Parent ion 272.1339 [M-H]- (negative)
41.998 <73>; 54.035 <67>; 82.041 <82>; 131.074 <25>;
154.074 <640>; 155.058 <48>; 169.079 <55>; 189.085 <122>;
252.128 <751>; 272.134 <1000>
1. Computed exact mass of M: 273.1401
2. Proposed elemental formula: C11H17F2N5O
3. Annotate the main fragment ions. 252.128 C11H15FN5O-, 189.085 C8H11F2N2O-, 154.074 C5H8N5O-
4. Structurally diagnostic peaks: 41.998 = cyanate
5. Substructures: urea
6. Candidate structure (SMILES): Cn1nncc1CNC(=O)NC1CCC(F)(F)CC1
7. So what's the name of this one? 1-(4,4-difluorocyclohexyl)-3-[(1-methyl-1H-1,2,3-triazol-5-yl)methyl]urea
8. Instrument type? Orbitrap ID-X
9. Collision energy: 20% (normalized)
